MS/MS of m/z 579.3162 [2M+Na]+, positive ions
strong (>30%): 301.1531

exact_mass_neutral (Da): 278.1630. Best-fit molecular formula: C15H22N2O3. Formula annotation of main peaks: 301.1531 C15H22N2NaO3+. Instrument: Bruker timsTOF Pro 2. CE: 20 eV. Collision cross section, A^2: 240.0.
